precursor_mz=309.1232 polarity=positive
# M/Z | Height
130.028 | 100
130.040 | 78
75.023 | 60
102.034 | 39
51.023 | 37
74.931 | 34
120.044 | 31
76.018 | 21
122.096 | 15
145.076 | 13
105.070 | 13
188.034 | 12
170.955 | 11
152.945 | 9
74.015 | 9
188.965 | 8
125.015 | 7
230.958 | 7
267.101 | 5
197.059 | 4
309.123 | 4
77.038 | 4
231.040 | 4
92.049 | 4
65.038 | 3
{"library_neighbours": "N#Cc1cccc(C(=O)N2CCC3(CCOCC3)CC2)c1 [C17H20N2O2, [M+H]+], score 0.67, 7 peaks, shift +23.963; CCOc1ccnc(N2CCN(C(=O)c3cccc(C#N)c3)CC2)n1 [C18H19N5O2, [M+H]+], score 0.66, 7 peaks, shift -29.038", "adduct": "[M+H]+", "formula": "C18H16N2O3", "diagnostic_ions": "77.038 = phenyl", "smiles": "c1ccc(CCNC(=O)COC(=O)c2cccc(C#N)c2)cc1", "instrument": "Orbitrap ID-X, MSn scans merged into one pseudo-MS2", "collision_energy": "NCE 20/30/40/60 merged"}
